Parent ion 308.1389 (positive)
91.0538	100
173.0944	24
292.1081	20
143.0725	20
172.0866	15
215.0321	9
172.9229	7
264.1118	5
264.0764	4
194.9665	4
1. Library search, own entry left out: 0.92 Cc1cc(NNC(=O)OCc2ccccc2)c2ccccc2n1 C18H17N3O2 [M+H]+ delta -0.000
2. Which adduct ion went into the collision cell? [M+H]+
3. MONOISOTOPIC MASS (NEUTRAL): 307.1321
4. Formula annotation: C18H17N3O2
5. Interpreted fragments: 292.1081 C17H14N3O2+, 264.1118 C16H14N3O+, 173.0944 C10H11N3+, 172.0866 C10H10N3+, 91.0538 C7H7+
6. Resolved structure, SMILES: COc1cc(O)ccc1C1Nc2ccccc2-c2cc(C)nn21
7. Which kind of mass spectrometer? Orbitrap ID-X
8. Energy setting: 60% (normalized)
